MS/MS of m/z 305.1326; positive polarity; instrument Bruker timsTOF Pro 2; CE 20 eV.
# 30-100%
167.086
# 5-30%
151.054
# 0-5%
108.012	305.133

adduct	[M+H]+
formula	C16H20N2O2S
fragments	167.086 C13H11+; 151.054 C12H7+
groups	sulfonamide, benzene ring
smiles	c1ccc(CN(C)S(=O)(=O)N(C)C)cc1-c1ccccc1
